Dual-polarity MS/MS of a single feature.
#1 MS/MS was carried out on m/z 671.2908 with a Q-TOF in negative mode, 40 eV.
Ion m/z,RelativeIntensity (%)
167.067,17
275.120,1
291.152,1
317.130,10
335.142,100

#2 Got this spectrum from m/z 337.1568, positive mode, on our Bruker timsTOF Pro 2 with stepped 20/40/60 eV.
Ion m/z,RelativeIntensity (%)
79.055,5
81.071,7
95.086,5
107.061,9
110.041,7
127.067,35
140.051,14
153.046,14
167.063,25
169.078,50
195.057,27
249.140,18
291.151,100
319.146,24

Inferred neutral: 336.1490 from 671.2908 as [2M-H]-; 336.1495 from 337.1568 as [M+H]+
FORMULA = C17H21FN2O4
FRAGMENTS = from the [M+H]+ precursor, 291.151 C16H20FN2O2+; 195.057 C9H8FN2O2+; 169.078 C8H10FN2O+; 167.063 C8H8FN2O+; 127.067 C6H8FN2+
SMILES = N(C(=O)CC1(C(=O)O)CCCCC1)c1ccc(F)c(NC(C)=O)c1
